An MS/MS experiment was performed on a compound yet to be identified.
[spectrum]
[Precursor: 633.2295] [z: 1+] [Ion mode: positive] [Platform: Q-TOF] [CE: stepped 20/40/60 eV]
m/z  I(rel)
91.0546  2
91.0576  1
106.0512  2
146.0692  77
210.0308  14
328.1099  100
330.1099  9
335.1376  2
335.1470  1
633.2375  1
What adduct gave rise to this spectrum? [2M+Na]+
Mass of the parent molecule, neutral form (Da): 305.1198
Precursor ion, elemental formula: C30H38N6NaO4S2+
Label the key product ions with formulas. 210.0308 C6H9N3NaO2S+; 146.0692 C6H9N3Na+
How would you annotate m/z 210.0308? C6H9N3NaO2S+
Predicted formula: C15H19N3O2S
Determine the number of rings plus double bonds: 8
Functional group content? sulfone; benzene ring
In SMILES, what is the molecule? CCC(c1ccccc1)S(=O)(=O)Cc1nc(C2CC2)n[nH]1
